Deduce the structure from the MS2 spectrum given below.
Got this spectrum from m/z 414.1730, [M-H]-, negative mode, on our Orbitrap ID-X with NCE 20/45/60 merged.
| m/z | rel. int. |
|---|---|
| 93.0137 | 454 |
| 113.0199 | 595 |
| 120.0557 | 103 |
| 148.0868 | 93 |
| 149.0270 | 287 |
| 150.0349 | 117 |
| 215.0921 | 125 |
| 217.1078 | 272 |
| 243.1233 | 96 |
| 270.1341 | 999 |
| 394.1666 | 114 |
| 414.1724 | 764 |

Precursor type [M-H]-; M(neutral) = 414.1730 + 1.0073 = 415.1803 Da.
Note: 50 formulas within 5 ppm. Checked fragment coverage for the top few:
C14H28F3N7S2 +0.7 ppm, 84%
C16H24ClF2N9 -2.0 ppm, 84%
C21H31F2NOS2 -3.0 ppm, 90%
C21H23F2N5O2 -4.1 ppm, 97%
For C21H23F2N5O2, m/z 148.0868 corresponds to C8H10N3-; C21H31F2NOS2 offers no such fragment.
Final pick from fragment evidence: C21H23F2N5O2, at -4.1 ppm, RDBE 12.
Annotated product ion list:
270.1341 C14H16N5O-, loss of C7H6F2O
217.1078 C11H13N4O-, loss of C10H9F2NO
215.0921 C11H11N4O-, loss of C10H11F2NO
113.0199 C6H3F2-, loss of C15H19N5O2
93.0137 C6H2F-, loss of C15H20FN5O2
Candidate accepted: Cc1nn(-c2nc(=O)c(C)c(C)[nH]2)c(C)c1CCC(=O)NCc1c(F)cccc1F, C21H23F2N5O2.
